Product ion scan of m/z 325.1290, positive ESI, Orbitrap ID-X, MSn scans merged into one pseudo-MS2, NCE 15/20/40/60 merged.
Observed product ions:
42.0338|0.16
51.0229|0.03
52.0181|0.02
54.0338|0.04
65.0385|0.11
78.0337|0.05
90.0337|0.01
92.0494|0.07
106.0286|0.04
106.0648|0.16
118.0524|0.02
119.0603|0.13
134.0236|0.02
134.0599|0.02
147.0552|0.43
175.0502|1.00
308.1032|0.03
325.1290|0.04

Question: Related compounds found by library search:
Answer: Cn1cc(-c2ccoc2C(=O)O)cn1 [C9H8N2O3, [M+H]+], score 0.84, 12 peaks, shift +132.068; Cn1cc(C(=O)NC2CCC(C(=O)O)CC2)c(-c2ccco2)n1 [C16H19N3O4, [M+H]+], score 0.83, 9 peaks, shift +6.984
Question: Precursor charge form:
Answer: [M+H]+
Question: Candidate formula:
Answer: C17H16N4O3
Question: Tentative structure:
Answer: Cn1cc(C(=O)NCc2ccc(C(N)=O)cc2)c(-c2ccoc2)n1
